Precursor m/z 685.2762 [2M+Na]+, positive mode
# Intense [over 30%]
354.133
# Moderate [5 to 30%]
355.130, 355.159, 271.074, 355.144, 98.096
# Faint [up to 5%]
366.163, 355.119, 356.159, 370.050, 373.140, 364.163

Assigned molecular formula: C19H17N5O. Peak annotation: 354.133 C19H17N5NaO+. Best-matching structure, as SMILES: C#CCNC(=O)c1cc(C2CC2)nc2c1c(C)nn2-c1ccccn1. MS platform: Bruker timsTOF Pro 2. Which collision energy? 60 eV. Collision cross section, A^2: 258.9.
